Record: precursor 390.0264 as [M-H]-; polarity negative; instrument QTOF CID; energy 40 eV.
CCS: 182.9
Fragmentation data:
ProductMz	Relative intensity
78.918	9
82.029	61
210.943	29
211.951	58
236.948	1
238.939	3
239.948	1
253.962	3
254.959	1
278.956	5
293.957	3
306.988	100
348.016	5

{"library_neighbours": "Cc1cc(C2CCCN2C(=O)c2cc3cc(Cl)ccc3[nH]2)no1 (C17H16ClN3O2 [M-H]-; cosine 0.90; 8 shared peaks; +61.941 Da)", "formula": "C17H15BrFN3O2", "precursor_ion": "C17H14BrFN3O2-", "fragments": "348.016 C15H12BrFN3O-, 211.951 C8H4BrFN-, 210.943 C8H3BrFN-, 82.029 C4H4NO-, 78.918 Br-", "diagnostic_ions": "78.918 = bromide", "smiles": "Cc1cc(C2CCCN2C(=O)c2cc3c(F)cc(Br)cc3[nH]2)no1"}
